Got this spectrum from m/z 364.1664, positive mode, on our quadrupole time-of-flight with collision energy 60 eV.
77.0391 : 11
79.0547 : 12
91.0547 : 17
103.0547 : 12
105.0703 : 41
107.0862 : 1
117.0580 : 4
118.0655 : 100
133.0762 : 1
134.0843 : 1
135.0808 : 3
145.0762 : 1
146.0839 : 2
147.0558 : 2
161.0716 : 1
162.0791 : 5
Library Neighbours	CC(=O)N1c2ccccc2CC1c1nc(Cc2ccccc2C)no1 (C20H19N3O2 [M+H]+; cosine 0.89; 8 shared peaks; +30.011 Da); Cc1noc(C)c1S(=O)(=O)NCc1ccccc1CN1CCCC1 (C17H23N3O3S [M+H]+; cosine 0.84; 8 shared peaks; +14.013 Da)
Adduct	[M+H]+
Candidate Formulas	C21H21N3O3 (+2.3 ppm), C16H21F4N3O2 (+5.9 ppm), C17H27ClFNO4 (-5.9 ppm); 68 CHNOPSFCl formulas within 10 ppm
Formula	C21H21N3O3
Precursor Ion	C21H22N3O3+
Fragments	118.0655 C8H8N+; 105.0703 C8H9+; 91.0547 C7H7+
Groups	amide; methoxy; benzene ring
Smiles	COc1ccc(C)cc1Cc1noc(C2Cc3ccccc3N2C(C)=O)n1
Name	1-[(2S)-2-{3-[(2-methoxy-5-methylphenyl)methyl]-1,2,4-oxadiazol-5-yl}-2,3-dihydro-1H-indol-1-yl]ethan-1-one
